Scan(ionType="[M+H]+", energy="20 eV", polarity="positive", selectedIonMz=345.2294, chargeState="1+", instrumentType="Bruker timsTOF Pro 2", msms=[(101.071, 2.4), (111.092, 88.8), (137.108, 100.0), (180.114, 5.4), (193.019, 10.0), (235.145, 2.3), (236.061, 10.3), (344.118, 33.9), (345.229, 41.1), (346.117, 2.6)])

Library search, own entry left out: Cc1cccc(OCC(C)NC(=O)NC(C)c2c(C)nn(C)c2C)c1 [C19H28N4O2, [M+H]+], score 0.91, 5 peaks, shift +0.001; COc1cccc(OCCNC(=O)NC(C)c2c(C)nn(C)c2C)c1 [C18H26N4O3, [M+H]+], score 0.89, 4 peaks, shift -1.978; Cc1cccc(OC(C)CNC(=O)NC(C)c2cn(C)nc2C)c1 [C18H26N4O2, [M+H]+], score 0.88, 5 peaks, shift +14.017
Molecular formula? C19H28N4O2
What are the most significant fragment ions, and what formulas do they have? 180.114 C9H14N3O+; 137.108 C8H13N2+; 111.092 C6H11N2+
What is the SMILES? c1ccc(C)cc1OC(C)CNC(=O)NC(C)c1c(C)nn(C)c1C
